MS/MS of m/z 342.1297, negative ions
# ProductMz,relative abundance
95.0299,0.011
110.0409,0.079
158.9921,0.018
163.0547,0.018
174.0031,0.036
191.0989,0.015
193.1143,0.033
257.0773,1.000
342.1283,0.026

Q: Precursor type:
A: [M-H]-
Q: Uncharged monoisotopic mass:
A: 343.1366
Q: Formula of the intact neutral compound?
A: C15H22FN3O3S
Q: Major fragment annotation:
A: 257.0773 C11H14FN2O2S-; 174.0031 C6H5FNO2S-
Q: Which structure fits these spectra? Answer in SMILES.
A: CC(C)NC(=O)N1CCCC(NS(=O)(=O)c2cccc(F)c2)C1
Q: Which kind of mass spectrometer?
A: Bruker timsTOF Pro 2
Q: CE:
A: stepped 20/40/60 eV
Q: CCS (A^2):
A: 175.7
